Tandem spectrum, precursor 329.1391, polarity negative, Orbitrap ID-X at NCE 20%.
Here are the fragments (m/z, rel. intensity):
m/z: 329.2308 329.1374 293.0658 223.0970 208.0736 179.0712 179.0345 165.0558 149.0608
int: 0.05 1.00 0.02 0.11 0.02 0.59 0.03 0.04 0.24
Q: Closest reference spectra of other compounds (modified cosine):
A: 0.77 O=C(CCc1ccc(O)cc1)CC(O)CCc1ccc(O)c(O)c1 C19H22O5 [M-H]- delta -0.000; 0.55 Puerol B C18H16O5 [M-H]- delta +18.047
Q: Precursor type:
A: [M-H]-
Q: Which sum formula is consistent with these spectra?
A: C19H22O5
Q: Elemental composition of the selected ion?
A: C19H21O5-
Q: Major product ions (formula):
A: 223.0970 C12H15O4-; 179.0712 C10H11O3-; 165.0558 C9H9O3-; 149.0608 C9H9O2-
Q: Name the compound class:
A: Methoxyphenols
Q: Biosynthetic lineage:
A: Shikimates and Phenylpropanoids; Diarylheptanoids
Q: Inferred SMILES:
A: O(CCCc1ccc(O)c(OC)c1)C(=O)CCc1ccc(O)cc1
Q: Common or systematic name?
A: 3-(4-hydroxy-3-methoxyphenyl)propyl 3-(4-hydroxyphenyl)propanoate
Q: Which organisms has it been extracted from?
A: Dendrobium plicatile
